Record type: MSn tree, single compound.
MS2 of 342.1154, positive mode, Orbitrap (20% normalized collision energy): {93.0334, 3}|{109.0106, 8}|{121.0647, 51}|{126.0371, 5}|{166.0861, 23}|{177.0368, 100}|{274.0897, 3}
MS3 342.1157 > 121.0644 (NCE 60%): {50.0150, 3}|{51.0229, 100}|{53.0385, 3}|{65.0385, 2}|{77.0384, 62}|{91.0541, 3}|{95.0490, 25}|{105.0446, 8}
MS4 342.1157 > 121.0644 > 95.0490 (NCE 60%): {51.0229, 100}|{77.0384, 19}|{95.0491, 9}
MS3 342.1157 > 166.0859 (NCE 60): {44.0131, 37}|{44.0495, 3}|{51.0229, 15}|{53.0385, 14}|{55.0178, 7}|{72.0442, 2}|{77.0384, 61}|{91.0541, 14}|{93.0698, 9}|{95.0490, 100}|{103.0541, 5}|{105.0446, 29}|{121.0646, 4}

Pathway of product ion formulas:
C19H20NO3S+ -(C11H11NO2S)-> C8H9O+ -(C2H2)-> C6H7O+
C19H20NO3S+ -(C10H8OS)-> C9H12NO2+
1. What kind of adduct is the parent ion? [M+H]+
2. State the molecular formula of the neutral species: C19H19NO3S
3. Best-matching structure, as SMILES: CC(Oc1ccccc1)C(=O)NCC(c1ccsc1)c1ccco1
